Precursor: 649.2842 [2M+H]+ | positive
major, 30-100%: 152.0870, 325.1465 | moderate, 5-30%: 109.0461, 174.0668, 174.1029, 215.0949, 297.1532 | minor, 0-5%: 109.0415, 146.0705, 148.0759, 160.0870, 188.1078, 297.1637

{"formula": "C18H17FN4O", "fragments": "174.1029 C10H12N3+, 160.0870 C9H10N3+, 152.0870 C9H11FN+", "smiles": "Cc1ccnc(N2CCN(Cc3cccc(F)c3)C(=O)C2)c1C#N", "name": "2-{4-[(3-fluorophenyl)methyl]-3-oxopiperazin-1-yl}-4-methylpyridine-3-carbonitrile", "instrument": "Bruker timsTOF Pro 2", "collision_energy": "40 eV", "ccs": "239.6"}
